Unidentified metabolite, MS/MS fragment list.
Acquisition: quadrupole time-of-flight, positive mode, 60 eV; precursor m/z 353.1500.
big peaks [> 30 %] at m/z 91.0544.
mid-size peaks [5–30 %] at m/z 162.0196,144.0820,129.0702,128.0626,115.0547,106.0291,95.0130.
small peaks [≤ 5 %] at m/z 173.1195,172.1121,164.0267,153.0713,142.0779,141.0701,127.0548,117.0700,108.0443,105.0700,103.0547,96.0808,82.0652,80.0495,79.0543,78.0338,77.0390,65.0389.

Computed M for [M+H]+: 353.1500 - 1.0073 = 352.1427
Candidates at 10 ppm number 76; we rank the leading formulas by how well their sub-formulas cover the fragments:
C20H20N2O4 +1.2 ppm, 100%
C15H21ClN6O2 +3.6 ppm, 100%
C14H21N6O3P +4.1 ppm, 100%
C13H20N8O2S -0.8 ppm, 99%
Equal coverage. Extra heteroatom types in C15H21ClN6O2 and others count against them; C20H20N2O4 stands (+1.2 ppm, RDBE 12).
How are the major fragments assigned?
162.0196 C8H4NO3+, loss of C12H17NO
129.0702 C10H9+, loss of C10H12N2O4
128.0626 C10H8+, loss of C10H13N2O4
115.0547 C9H7+, loss of C11H14N2O4
91.0544 C7H7+, loss of C13H14N2O4
Here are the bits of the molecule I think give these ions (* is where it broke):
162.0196 *C(=O)c1cc(-c2ccco2)on1
Final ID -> C1N(C(=O)c2cc(-c3ccco3)on2)CCCC1(CO)c1ccccc1 | C20H20N2O4
